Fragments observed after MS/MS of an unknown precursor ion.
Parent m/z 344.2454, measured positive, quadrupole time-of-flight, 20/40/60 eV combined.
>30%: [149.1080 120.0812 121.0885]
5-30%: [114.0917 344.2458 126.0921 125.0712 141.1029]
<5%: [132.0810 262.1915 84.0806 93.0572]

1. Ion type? [M+H]+
2. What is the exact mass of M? 343.2372
3. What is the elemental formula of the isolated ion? C19H30N5O+
4. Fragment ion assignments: 149.1080 C9H13N2+; 121.0885 C8H11N+; 120.0812 C8H10N+
5. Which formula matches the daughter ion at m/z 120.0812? C8H10N+
6. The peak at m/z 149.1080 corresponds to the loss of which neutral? C10H17N3O
7. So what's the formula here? C19H29N5O
8. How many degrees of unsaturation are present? 8
9. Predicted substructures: secondary amine, tertiary amine, pyridine, morpholine, imidazole
10. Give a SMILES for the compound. CCN1CCOC(CNC(C)c2cncc(C)c2)C1c1nccn1C
